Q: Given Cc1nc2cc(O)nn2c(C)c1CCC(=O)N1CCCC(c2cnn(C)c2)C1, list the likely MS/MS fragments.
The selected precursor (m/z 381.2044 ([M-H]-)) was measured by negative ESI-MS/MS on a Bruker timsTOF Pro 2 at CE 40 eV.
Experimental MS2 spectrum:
{146.0714, 7}
{162.0671, 84}
{164.1193, 47}
{174.0671, 100}
{175.0747, 93}
{206.1298, 28}
{216.0784, 40}
{381.2055, 84}
Collision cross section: 187.8
